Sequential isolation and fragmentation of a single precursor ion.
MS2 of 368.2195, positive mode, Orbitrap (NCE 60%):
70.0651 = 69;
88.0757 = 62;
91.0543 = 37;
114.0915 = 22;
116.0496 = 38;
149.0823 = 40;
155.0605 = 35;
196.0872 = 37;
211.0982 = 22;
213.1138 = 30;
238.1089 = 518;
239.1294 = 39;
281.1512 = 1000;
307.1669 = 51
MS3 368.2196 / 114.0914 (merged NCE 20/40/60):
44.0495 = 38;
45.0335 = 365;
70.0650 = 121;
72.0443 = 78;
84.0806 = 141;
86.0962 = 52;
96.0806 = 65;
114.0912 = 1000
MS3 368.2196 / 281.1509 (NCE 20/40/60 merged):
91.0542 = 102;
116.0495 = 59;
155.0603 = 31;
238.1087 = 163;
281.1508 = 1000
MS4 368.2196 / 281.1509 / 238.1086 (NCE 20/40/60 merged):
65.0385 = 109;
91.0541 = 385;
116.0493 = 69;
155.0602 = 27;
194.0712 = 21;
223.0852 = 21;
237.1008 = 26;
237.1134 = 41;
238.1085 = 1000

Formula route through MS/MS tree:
C19H26N7O+, minus C13H14N6 gives C6H12NO+
C19H26N7O+, minus C4H9NO gives C15H17N6+, minus C2H5N gives C13H12N5+
Q: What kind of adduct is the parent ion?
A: [M+H]+
Q: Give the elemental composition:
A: C19H25N7O
Q: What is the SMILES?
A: Cc1ccccc1Nc1nc(N2CCN(CCO)CC2)nc2c1cnn2C
